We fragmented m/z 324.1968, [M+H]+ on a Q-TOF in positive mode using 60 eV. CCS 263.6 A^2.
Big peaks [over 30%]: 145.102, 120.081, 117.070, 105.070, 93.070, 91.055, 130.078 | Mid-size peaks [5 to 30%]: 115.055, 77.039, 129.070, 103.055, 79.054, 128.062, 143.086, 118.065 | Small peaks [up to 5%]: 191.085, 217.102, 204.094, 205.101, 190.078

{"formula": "C21H25NO2", "fragments": "145.102 C11H13+, 130.078 C10H10+, 120.081 C8H10N+, 117.070 C9H9+, 115.055 C9H7+, 105.070 C8H9+, 93.070 C7H9+, 91.055 C7H7+", "groups": "amide; methoxy; benzene ring", "smiles": "COCc1ccccc1CNC(=O)Cc1ccc2c(c1)CCCC2"}
